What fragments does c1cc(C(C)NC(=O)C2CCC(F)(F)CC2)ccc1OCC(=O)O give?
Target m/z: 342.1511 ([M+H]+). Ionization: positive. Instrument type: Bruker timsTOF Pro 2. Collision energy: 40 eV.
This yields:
major at m/z 179.0709; 121.0650.
moderate at m/z 133.0662; 105.0714; 103.0564; 91.0569.
Collision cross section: 195.6
